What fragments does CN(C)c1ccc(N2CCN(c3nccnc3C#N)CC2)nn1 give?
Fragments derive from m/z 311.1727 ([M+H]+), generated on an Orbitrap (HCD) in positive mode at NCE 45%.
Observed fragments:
311.1726/100
165.1134/91
147.0663/47
124.0867/40
122.0711/39
137.0820/17
163.0976/9
44.0495/7
83.0602/6
149.0820/5
191.1290/5
120.0555/5
